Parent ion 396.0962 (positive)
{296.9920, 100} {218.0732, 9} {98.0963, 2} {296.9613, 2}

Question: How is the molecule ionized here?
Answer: [M+H]+
Question: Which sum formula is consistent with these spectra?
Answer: C22H22BrNO
Question: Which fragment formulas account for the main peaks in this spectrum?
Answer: 296.9920 C16H10BrO+, 218.0732 C16H10O+
Question: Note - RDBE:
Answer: 12
Question: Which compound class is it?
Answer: Benzenoids > Indanes > Indanones
Question: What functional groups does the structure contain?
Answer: ketone; secondary amine; benzene ring; aryl bromide
Question: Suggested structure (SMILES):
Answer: C1CCC(NC2C(=Cc3ccccc3)C(=O)c3ccc(Br)cc32)CC1
Question: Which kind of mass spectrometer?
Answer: Orbitrap ID-X
Question: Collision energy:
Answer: NCE 20
